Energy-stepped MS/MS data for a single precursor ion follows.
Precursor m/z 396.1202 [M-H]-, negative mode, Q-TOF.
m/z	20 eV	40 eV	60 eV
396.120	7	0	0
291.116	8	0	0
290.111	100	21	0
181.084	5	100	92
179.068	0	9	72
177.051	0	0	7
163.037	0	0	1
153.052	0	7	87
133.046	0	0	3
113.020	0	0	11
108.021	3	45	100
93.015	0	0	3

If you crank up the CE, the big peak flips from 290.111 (C15H14F2N3O-) to 108.021 (C4H2N3O-).
Formula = C18H21F2N3O3S
Smiles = c1(F)cc(F)cc(C2(C(=O)Nc3ccn(CCS(C)(=O)=O)n3)CCCC2)c1
